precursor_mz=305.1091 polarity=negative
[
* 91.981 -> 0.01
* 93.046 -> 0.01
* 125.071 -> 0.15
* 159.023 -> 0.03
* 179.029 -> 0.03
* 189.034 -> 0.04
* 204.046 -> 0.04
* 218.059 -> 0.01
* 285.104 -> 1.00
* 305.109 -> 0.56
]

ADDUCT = [M-H]-
FORMULA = C11H19FN4O3S
FRAGMENTS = 285.104 C11H17N4O3S-, 189.034 C6H9N2O3S-, 125.071 C6H9N2O-
SMILES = COCCn1cc(S(=O)(=O)NCC2CC(F)CN2)cn1
INSTRUMENT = Bruker timsTOF Pro 2
COLLISION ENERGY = 20 eV
CCS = 174.2
